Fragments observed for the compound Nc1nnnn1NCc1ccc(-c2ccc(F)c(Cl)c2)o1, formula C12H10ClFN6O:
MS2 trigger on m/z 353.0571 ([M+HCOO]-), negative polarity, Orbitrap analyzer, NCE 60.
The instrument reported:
mz <- c(84.0309, 44.9977, 42.0093)
abundance <- c(999, 475, 126)
ann <- c("CH2N5-", NA, NA)
